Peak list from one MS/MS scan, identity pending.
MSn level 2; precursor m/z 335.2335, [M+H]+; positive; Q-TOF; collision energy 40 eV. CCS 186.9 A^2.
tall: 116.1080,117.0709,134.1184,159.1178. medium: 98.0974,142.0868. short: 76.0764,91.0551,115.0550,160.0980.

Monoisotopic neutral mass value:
334.2256
Molecular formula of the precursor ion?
C19H31N2O3+
Product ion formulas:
160.0980 C7H14NO3+; 159.1178 C12H15+; 142.0868 C7H12NO2+; 134.1184 C6H16NO2+; 117.0709 C9H9+; 116.1080 C6H14NO+; 115.0550 C9H7+; 98.0974 C6H12N+
Loss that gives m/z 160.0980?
C12H17N
Give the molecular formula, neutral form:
C19H30N2O3
Write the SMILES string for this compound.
CC(O)CN(C(=O)NC1CCc2ccc(C(C)C)cc21)C(C)CO
